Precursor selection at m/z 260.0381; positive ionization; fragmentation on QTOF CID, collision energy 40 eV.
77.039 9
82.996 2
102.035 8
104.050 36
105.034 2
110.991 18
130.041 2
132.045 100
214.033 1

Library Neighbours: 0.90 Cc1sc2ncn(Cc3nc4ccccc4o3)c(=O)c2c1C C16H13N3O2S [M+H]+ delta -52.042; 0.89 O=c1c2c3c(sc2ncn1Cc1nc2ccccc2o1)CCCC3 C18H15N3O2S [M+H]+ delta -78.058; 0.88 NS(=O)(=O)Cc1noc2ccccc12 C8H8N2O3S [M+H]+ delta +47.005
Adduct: [M+H]+
Formula: C13H9NO3S
Name: (1,3-benzoxazol-2-yl)methyl thiophene-3-carboxylate
Smiles: O=C(OCc1nc2ccccc2o1)c1ccsc1
